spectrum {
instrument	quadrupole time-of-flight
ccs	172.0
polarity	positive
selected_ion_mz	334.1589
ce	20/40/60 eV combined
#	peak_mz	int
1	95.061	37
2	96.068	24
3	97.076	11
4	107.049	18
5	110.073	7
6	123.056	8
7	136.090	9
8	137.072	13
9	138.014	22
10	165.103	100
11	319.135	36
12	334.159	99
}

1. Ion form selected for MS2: [M+H]+
2. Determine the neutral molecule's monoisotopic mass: 333.1511
3. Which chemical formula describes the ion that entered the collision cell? C17H24N3O2S+
4. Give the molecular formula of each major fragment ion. 319.135 C16H21N3O2S+; 165.103 C9H13N2O+; 137.072 C7H9N2O+; 123.056 C6H7N2O+; 97.076 C5H9N2+; 96.068 C5H8N2+; 95.061 C5H7N2+
5. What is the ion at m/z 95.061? C5H7N2+
6. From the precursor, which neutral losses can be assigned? CH3 (a methyl radical) to 319.135
7. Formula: C17H23N3O2S
8. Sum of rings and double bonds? 8
9. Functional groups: secondary amine; benzene ring; imidazole
10. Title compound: (2S,3S)-N-[(4-methanesulfinylphenyl)methyl]-2-(1-methyl-1H-imidazol-2-yl)oxan-3-amine
11. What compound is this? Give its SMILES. c1cn(C)c(C2OCCCC2NCc2ccc(S(C)=O)cc2)n1
